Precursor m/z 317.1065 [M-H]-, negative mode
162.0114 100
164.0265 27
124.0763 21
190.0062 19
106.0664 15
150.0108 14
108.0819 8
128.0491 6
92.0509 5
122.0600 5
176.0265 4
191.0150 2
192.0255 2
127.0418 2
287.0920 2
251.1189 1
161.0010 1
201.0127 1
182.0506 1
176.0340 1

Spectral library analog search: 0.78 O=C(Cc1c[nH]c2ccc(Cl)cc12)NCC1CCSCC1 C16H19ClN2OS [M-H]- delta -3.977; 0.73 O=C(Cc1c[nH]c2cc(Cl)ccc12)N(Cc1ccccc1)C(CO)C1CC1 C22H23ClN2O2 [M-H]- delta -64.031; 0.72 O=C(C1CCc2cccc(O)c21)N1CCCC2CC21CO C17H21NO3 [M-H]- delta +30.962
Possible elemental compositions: C17H19ClN2O2 (+0.9 ppm), C9H17F3N4O5 (-4.2 ppm), C15H23FO2S2 (+4.5 ppm), C13H23N2O3PS (-9.2 ppm); 61 CHNOPSFCl formulas within 10 ppm
Give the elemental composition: C17H19ClN2O2
What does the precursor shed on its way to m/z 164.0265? C8H11NO2
Which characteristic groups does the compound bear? amide, alcohol, benzene ring, indole, piperidine, aryl chloride
Canonical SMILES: O=C(Cc1c[nH]c2cc(Cl)ccc12)N1CCCC2CC21CO
Which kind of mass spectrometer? Bruker timsTOF Pro 2
Which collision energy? 60 eV
CCS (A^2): 171.8
